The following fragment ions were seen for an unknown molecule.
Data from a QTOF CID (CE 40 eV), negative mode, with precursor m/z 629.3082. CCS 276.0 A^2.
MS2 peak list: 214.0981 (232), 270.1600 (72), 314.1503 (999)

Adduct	[2M-H]-
Formula	C17H21N3O3
Smiles	Cc1nn(C(C)(C)C)cc1C(=O)NCc1ccc(C(=O)O)cc1
